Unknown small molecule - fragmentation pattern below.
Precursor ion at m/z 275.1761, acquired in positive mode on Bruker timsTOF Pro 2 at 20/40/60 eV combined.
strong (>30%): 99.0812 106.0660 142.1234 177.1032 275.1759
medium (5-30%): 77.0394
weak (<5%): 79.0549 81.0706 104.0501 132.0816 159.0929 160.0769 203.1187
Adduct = [M+H]+
Neutral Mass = 274.1681
Precursor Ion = C16H23N2O2+
Fragments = 177.1032 C10H13N2O+, 142.1234 C8H16NO+, 106.0660 C7H8N+, 99.0812 C6H11O+, 77.0394 C6H5+
Diagnostic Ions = 77.0394 = phenyl
Formula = C16H22N2O2
Rdbe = 7
Groups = lactam, secondary amine, benzene ring
Smiles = CC(NC1CCN(c2ccccc2)C1=O)C1CCCO1
Name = 3-{[1-(oxolan-2-yl)ethyl]amino}-1-phenylpyrrolidin-2-one
